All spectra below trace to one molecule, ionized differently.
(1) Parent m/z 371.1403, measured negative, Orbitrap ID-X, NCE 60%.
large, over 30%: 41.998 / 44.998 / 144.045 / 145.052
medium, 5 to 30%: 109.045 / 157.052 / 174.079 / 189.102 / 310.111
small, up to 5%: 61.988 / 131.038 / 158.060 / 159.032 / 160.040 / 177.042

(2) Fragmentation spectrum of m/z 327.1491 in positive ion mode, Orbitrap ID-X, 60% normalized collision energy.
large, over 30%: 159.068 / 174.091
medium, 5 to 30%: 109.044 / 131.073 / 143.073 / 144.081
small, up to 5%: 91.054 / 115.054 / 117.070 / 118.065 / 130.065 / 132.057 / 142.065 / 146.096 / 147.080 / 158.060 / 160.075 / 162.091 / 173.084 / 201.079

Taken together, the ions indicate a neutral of 326.1421 from 371.1403 as [M+HCOO]-, 326.1418 from 327.1491 as [M+H]+.
Suggest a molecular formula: C19H19FN2O2. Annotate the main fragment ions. from the [M+HCOO]- precursor, 174.079 C10H10N2O-; 157.052 C10H7NO-; 145.052 C9H7NO-; 144.045 C9H6NO-; 41.998 CNO-. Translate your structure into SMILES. COc1ccc2[nH]cc(CCNC(=O)Cc3ccc(F)cc3)c2c1.
